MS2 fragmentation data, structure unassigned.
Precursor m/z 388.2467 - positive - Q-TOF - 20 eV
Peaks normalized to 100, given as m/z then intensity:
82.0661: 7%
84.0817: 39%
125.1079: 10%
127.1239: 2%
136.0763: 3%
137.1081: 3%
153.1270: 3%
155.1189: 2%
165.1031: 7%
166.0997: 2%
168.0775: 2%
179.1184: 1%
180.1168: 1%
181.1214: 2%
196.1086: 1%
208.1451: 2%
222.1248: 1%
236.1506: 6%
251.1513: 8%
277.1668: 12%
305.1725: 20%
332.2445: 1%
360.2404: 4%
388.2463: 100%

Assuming [M+H]+, subtracting the adduct gives 388.2467 - 1.0073 = 387.2394 Da for the neutral.
For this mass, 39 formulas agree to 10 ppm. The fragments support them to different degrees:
C19H29N7O2 +3.0 ppm, 99%
C19H37N3OS2 +4.2 ppm, 95%
C18H33N3O6 +6.4 ppm, 98%
Formula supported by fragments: C19H29N7O2, +3.0 ppm, RDBE 9.
The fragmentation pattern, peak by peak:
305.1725 C14H21N6O2+, loss of C5H9N
236.1506 C11H18N5O+, loss of C8H12N2O
165.1031 C9H13N2O+, loss of C10H17N5O
136.0763 C8H10NO+, loss of C11H20N6O
125.1079 C7H13N2+, loss of C12H17N5O2
84.0817 C5H10N+, loss of C14H20N6O2; tetrahydropyridinium (piperidine type)
82.0661 C5H8N+, loss of C14H22N6O2
Candidate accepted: Cc1c(C(=O)NC(C)c2nc(C3CCCCC3)no2)nnn1C1CCNCC1, C19H29N7O2.
